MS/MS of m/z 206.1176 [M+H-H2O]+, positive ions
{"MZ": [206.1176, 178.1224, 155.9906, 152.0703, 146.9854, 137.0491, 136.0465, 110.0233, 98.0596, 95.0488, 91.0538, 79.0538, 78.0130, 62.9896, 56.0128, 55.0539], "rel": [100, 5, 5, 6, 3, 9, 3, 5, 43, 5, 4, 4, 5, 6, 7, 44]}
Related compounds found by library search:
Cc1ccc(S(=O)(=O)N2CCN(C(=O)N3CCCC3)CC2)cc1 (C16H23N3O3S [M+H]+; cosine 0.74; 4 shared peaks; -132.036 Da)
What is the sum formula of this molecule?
C12H17NO3
What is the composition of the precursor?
C12H16NO2+
Predicted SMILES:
O=C(O)C1CC=CCC1C(=O)N1CCCC1
Instrument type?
Orbitrap ID-X
Which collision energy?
NCE 20/45/60 merged
